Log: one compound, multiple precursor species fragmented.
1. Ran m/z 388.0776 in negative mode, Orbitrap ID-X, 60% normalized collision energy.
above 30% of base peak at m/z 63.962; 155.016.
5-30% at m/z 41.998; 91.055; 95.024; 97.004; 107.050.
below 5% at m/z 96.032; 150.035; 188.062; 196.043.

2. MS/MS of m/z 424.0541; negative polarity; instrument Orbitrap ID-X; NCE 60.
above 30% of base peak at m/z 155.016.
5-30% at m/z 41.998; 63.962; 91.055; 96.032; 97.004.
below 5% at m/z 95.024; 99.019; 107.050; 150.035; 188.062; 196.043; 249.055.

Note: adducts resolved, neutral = 389.0849 from 388.0776 as [M-H]-, 389.0847 from 424.0541 as [M+Cl]-.
{"formula": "C18H16FN3O4S", "fragments": "from the [M+Cl]- precursor, 63.962 O2S-, 41.998 CNO-", "smiles": "c1cc(S(=O)(=O)n2ccn(CC(=O)Nc3cccc(F)c3)c2=O)ccc1C"}
